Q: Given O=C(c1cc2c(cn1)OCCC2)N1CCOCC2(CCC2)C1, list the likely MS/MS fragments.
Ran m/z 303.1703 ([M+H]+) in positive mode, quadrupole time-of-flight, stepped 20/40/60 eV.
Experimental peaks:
* 134.061(100%) <C8H8NO+>
* 303.171(79%) <C17H23N2O3+>
* 162.056(33%) <C9H8NO2+>
* 205.098(28%) <C11H13N2O2+>
* 161.072(11%) <C9H9N2O+>
* 79.056(9%) <C6H7+>
* 223.109(7%) <C11H15N2O3+>
* 77.040(7%) <C6H5+>
* 180.067(7%)
* 152.072(5%) <C8H10NO2+>
* 124.113(4%) <C8H14N+>
